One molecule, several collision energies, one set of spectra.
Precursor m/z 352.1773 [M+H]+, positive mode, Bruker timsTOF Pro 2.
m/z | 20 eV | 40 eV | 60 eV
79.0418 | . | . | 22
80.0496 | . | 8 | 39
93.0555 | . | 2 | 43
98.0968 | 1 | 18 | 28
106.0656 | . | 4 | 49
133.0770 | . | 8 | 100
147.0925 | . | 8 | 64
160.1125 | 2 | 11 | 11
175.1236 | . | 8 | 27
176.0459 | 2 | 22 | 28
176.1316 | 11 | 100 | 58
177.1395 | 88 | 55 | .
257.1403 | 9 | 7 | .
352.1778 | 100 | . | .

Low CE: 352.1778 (C19H22N5O2+) most intense. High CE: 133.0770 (C8H9N2+) most intense.
- Candidate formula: C19H21N5O2
- What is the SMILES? Cn1ncc2c(O)c(C(=O)N3CCCCCC3c3ccncc3)cnc21
